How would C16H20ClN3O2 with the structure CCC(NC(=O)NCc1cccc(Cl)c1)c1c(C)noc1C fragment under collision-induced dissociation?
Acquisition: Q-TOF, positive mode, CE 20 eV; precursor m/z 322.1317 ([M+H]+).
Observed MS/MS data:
138.092 100 C8H12NO+
322.133 74 C16H21ClN3O2+
185.048 15 C8H10ClN2O+
225.080 14 C11H14ClN2O+
96.082 7 C6H10N+
181.098 6
98.061 6 C5H8NO+
125.016 3 C7H6Cl+
